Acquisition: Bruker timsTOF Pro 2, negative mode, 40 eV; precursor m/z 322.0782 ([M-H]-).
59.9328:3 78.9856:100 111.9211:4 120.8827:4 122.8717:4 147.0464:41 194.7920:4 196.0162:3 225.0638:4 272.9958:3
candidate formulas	C12H21NO5S2 (-2.0 ppm), C11H21Cl2F2NO3 (-3.6 ppm), C14H15FN3O3P (+6.1 ppm), C10H18FN5O2S2 (-9.7 ppm); 66 CHNOPSFCl formulas within 10 ppm
formula	C12H21NO5S2
precursor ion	C12H20NO5S2-
fragments	78.9856 CH3O2S-
smiles	CS(=O)(=O)C1(C(=O)NC2CCCS(=O)(=O)C2)CCCC1
